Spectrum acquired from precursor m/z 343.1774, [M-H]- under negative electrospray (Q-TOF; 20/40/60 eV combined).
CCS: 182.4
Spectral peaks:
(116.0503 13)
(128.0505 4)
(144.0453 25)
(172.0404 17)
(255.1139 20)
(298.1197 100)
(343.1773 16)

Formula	C18H24N4O3
Groups	amide; lactam; urea; benzene ring; piperidine
Smiles	CN(C)C(=O)NC1CCCN(C(=O)CC2C(=O)Nc3ccccc32)C1
